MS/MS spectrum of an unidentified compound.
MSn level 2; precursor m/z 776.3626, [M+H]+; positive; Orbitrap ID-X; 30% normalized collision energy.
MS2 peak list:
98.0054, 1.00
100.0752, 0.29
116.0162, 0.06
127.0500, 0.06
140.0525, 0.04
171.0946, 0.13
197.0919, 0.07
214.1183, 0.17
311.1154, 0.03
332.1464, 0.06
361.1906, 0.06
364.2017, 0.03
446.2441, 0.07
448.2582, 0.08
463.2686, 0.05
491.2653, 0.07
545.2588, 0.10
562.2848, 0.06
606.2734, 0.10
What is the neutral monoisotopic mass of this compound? 775.3550. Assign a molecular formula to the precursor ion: C40H54N7O5S2+. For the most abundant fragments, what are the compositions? 606.2734 C32H40N5O5S+; 214.1183 C9H16N3O3+; 171.0946 C8H15N2S+; 100.0752 C5H10NO+; 98.0054 C4H4NS+. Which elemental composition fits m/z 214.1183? C9H16N3O3+. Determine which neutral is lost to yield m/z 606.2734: C8H14N2S. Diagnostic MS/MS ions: 100.0752 = methylene-morpholinium. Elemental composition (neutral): C40H53N7O5S2. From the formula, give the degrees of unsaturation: 18. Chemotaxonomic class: Amino acids, peptides, and analogues. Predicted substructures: amide, tertiary amine, urea, carbamate, benzene ring, morpholine, thiazole. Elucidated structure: CC(C)c1nc(CN(C)C(=O)NC(CCN2CCOCC2)C(=O)NC(CCC(Cc2ccccc2)NC(=O)OCc2cncs2)Cc2ccccc2)cs1. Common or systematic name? Cobicistat.
